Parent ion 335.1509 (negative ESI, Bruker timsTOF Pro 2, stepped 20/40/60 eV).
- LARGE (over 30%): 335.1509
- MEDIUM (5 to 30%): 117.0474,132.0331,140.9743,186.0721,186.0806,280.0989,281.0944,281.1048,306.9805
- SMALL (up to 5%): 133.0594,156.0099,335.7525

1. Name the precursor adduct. [M-H]-
2. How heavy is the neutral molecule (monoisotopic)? 336.1586
3. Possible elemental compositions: C19H20N4O2 (-1.3 ppm), C10H22FN8O2P (-1.7 ppm), C12H25N4O5P (+5.7 ppm), C7H17F5N10 (+7.1 ppm); 42 CHNOPSFCl formulas within 10 ppm
4. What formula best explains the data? C19H20N4O2
5. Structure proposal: Cc1cccc(CNC(=O)c2ccc3c(c2)[nH]c(=O)n3CC2CC2)n1
